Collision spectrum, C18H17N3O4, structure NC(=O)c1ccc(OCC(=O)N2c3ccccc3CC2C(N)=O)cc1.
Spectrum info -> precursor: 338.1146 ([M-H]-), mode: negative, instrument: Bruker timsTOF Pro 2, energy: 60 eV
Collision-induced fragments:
**high (above 30% of base peak)** 93.035, 118.030
**mid (5-30%)** 136.041
CCS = 183.7
